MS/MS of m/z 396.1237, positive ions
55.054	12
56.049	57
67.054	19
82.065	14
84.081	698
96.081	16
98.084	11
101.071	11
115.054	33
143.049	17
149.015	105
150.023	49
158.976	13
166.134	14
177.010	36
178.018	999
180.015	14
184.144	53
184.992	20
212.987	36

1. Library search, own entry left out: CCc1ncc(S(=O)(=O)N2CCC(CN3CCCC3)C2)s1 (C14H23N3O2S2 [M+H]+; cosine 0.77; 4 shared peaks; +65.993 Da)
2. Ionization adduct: [M+H]+
3. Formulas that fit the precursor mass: C19H23Cl2N3O2 (-0.8 ppm), C15H26NO7PS (-0.9 ppm), C11H27Cl2N5O4S (+0.9 ppm), C10H27ClN5O5PS (+1.3 ppm), C16H24Cl2FN3O3 (-3.7 ppm); 73 CHNOPSFCl formulas within 5 ppm
4. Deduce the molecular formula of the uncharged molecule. C19H23Cl2N3O2
5. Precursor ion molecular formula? C19H24Cl2N3O2+
6. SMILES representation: O=C(C1CC1c1ccc(Cl)cc1Cl)N1CCCC(N2CCNCC2=O)C1
7. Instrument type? Orbitrap ID-X
8. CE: 60% (normalized)
